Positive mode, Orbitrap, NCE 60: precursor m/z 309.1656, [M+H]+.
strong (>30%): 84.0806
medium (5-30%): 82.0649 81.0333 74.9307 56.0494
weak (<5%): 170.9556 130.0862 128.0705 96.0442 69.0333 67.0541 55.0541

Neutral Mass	308.1584
Precursor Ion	C12H25N2O7+
Fragments	130.0862 C6H12NO2+, 128.0705 C6H10NO2+, 84.0806 C5H10N+, 82.0649 C5H8N+, 81.0333 C5H5O+, 67.0541 C5H7+, 56.0494 C3H6N+, 55.0541 C4H7+
Formula	C12H24N2O7
Rdbe	2
Class	Carboxylic acids and derivatives / Amino acids, peptides, and analogues
Np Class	Carbohydrates / Aminosugars and aminoglycosides / Aminosugars
Groups	carboxylic acid; ketone; alcohol; primary amine; secondary amine
Smiles	NC(CCCCNCC(=O)C(O)C(O)C(O)CO)C(=O)O
Name	fructosyl-lysine
